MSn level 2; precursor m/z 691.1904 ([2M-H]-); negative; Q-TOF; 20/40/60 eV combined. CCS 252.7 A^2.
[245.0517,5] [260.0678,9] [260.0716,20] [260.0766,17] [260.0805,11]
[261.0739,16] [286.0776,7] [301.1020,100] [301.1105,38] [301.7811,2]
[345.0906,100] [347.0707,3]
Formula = C17H18N2O4S
Smiles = s1cc(C(=O)O)nc1CNC(=O)C1(c2ccc(C)c(OC)c2)CC1
